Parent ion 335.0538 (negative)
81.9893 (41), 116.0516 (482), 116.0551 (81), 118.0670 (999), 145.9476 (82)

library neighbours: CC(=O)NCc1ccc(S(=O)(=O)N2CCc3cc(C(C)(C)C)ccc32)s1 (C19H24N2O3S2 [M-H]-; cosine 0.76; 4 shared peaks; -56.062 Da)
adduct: [M-H]-
neutral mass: 336.0602
formula: C15H16N2O3S2
precursor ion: C15H15N2O3S2-
smiles: CC(=O)NCc1ccc(S(=O)(=O)N2CCc3ccccc32)s1
instrument: Bruker timsTOF Pro 2
collision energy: 40 eV
ccs: 171.6
